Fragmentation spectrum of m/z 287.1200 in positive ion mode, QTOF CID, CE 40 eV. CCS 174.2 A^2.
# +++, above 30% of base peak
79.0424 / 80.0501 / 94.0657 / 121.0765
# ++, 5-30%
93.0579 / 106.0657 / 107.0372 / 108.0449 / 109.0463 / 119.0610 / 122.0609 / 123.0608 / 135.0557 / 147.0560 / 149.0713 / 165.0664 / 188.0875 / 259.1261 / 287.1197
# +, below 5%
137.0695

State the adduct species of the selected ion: [M+H]+. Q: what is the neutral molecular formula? C16H15FN2O2. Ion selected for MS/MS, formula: C16H16FN2O2+. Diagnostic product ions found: 109.0463 = fluorobenzyl. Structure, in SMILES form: O=C(c1ccncc1)N1CCOC(c2ccc(F)cc2)C1.
